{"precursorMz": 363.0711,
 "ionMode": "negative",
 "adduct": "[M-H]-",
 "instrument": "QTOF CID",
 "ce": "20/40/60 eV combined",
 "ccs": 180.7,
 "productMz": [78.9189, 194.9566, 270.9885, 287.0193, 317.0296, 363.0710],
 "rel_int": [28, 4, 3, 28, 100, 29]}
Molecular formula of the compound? C17H21BrN2O2
Precursor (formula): C17H20BrN2O2-
What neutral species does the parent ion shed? C2H6O (ethanol) to 317.0296
What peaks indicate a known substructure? 78.9189 = bromide
Predicted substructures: aniline nitrogen; nitrile; benzene ring; aryl bromide
Molecular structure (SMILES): CCOC1CC(Nc2ccc(Br)cc2C#N)C12CCOCC2
